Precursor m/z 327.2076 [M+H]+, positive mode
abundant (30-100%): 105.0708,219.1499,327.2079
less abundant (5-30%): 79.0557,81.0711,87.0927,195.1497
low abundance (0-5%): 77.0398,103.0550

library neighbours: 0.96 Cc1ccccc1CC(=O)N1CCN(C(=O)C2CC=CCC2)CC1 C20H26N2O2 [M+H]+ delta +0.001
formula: C20H26N2O2
diagnostic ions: 77.0398 = phenyl
groups: amide; benzene ring; piperazine
smiles: Cc1ccc(CC(=O)N2CCN(C(=O)C3CC=CCC3)CC2)cc1
name: 1-[4-(cyclohex-3-ene-1-carbonyl)piperazin-1-yl]-2-(4-methylphenyl)ethan-1-one
instrument: Bruker timsTOF Pro 2
collision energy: 20/40/60 eV combined
ccs: 182.1
